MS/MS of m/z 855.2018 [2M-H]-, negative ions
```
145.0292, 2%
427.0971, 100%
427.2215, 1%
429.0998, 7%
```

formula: C21H20N2O6S
precursor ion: C42H39N4O12S2-
smiles: c1c(C(=O)Nc2ccc(C)c(S(=O)(=O)N3CCOCC3)c2)oc2ccccc2c1=O
instrument: Bruker timsTOF Pro 2
collision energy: 40 eV
ccs: 272.0
